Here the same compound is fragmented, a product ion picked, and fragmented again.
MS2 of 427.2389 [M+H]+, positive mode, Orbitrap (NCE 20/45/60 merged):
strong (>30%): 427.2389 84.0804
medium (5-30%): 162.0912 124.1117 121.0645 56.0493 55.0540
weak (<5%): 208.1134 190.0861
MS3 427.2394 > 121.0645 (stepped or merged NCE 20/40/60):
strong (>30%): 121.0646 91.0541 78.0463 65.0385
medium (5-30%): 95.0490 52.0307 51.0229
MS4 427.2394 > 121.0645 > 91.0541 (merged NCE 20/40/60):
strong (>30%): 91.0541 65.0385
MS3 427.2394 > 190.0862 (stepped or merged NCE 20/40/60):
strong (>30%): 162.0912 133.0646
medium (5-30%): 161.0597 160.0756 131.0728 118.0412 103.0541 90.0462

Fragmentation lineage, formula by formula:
C25H32FN2O3+ -(C17H23FN2O2)-> C8H9O+ -(CH2O)-> C7H7+
C25H32FN2O3+ -(C14H20FNO)-> C11H12NO2+
Formula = C25H31FN2O3
Smiles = COc1cccc(CC(=O)N2CCC(N3CCC(Oc4ccccc4F)CC3)CC2)c1
